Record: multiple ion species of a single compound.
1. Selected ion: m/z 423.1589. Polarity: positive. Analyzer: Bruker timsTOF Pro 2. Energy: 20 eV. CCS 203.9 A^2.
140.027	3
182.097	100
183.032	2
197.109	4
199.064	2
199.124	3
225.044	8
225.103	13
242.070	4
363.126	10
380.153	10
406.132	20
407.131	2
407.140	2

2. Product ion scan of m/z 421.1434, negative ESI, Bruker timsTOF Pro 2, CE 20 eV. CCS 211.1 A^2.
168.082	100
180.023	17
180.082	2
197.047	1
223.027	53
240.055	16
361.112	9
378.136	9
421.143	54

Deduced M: 422.1516 from 423.1589 as [M+H]+, 422.1507 from 421.1434 as [M-H]-.
Chemical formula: C23H23ClN4O2
Assign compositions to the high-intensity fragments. from the [M+H]+ precursor, 406.132 C23H21ClN3O2+, 380.153 C22H23ClN3O+, 363.126 C22H20ClN2O+, 242.070 C10H13ClN3O2+, 182.097 C13H12N+
What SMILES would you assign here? NC(=O)NC(CC(=O)N1CC=C(c2c[nH]c3ccccc23)CC1)c1ccccc1Cl
